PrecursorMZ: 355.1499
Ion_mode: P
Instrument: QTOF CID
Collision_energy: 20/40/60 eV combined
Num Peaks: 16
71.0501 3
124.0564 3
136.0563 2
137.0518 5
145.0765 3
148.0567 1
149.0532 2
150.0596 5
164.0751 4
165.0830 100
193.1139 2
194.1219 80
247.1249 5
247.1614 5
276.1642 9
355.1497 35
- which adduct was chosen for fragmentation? [M+H]+
- Propose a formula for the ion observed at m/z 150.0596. C5H12NO2S+
- MolecularFormula: C17H23FN2O3S
- Key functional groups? amide, aniline nitrogen, benzene ring, aryl fluoride
- Inferred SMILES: CCCN1CCN(C(=O)C2(S(C)(=O)=O)CCC2)c2cc(F)ccc21
